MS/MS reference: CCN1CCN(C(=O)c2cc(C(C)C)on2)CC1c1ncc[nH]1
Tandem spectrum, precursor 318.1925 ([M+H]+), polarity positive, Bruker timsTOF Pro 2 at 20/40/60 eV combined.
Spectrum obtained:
318.1926 = 19 (C16H24N5O2+)
250.1556 = 100 (C13H20N3O2+)
232.1450 = 6 (C13H18N3O+)
180.1135 = 6 (C9H14N3O+)
112.1002 = 30 (C6H12N2+)
111.0924 = 13 (C6H11N2+)
97.0767 = 18 (C5H9N2+)
69.0451 = 16 (C3H5N2+)
Ion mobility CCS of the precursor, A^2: 177.4
